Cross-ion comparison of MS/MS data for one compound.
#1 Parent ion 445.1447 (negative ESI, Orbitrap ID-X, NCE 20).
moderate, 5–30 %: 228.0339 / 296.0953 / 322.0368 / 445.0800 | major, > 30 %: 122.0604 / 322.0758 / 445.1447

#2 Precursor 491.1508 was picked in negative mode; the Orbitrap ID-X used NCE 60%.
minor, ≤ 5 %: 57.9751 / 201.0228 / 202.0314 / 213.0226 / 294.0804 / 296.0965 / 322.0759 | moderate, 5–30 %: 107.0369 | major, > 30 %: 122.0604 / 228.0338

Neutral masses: 446.1520 from 445.1447 as [M-H]-, 446.1526 from 491.1508 as [M+HCOO]-.
- What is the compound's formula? C23H22N6O2S
- Key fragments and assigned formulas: from the [M+HCOO]- precursor, 322.0759 C16H12N5OS-
- Structural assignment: c1ncncc1-c1ccc2nc(N3CCC(C(=O)Nc4cccc(OC)c4)CC3)sc2n1
- Common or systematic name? N-(3-METHOXYPHENYL)-1-[5-(PYRIMIDIN-5-YL)-[1,3]THIAZOLO[5,4-B]PYRIDIN-2-YL]PIPERIDINE-4-CARBOXAMIDE
